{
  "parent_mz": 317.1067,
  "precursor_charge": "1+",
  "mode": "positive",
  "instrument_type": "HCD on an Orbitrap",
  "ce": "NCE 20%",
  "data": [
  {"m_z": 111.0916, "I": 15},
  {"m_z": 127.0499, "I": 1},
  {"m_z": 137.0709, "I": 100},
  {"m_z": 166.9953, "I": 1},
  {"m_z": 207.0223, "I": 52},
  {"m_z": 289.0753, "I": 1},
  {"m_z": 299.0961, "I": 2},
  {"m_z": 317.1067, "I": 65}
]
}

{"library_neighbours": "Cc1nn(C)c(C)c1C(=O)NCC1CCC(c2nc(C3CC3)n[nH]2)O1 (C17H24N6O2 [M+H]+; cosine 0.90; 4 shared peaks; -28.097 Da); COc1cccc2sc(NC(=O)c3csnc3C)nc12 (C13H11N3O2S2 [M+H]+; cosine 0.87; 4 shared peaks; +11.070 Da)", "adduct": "[M+H]+", "neutral_mass": "316.0994", "formula": "C15H16N4O2S", "groups": "amide; methoxy; benzene ring; pyrazole; thiazole", "smiles": "Cc1cc(C(=O)Nc2nc3ccc(OC)cc3s2)n(CC)n1"}
